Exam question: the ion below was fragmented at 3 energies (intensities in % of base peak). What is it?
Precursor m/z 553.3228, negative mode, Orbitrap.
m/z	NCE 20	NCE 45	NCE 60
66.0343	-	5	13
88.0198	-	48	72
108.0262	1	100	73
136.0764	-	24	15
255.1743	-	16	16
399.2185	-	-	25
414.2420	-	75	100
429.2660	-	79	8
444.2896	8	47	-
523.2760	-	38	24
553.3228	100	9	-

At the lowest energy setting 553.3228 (C33H43F2N2O3-) is the base peak; at the highest, 414.2420 (C28H32NO2-) is.
- Adduct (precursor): [M-H]-
- What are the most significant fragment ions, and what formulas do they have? 523.2760 C31H37F2N2O3-, 444.2896 C30H38NO2-, 429.2660 C29H35NO2-, 414.2420 C28H32NO2-, 399.2185 C27H29NO2-, 255.1743 C18H23O-, 136.0764 C8H10NO-, 108.0262 C3H4F2NO-
- Give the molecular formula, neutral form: C33H44F2N2O3
- What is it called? Omaveloxolone
- Suggested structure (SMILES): CC1(C)CCC2(NC(=O)C(C)(F)F)CCC3(C)C(C(=O)C=C4C5(C)C=C(C#N)C(=O)C(C)(C)C5CCC43C)C2C1
